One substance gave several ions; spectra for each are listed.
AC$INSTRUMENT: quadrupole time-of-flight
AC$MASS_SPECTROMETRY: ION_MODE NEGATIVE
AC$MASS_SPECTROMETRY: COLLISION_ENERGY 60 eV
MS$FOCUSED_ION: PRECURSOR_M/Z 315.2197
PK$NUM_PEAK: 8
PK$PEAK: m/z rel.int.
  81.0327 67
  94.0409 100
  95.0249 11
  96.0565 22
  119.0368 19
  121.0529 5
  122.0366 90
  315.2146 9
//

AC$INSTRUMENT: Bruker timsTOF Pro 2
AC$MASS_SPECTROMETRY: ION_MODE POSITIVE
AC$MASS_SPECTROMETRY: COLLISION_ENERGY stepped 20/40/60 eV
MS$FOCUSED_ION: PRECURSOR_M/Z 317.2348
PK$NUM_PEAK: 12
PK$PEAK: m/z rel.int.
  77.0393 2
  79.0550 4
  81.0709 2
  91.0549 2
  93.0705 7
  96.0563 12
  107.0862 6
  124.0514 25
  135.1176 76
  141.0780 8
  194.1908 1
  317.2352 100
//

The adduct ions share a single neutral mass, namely 316.2270 from 315.2197 as [M-H]-; 316.2275 from 317.2348 as [M+H]+.
Top-ranked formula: C18H28N4O. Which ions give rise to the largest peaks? from the [M+H]+ precursor, 141.0780 C5H9N4O+, 135.1176 C10H15+, 124.0514 C5H6N3O+, 96.0563 C4H6N3+, 93.0705 C7H9+. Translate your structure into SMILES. CCC(NC(=O)CCc1nnc[nH]1)C12CC3CC(CC(C3)C1)C2.
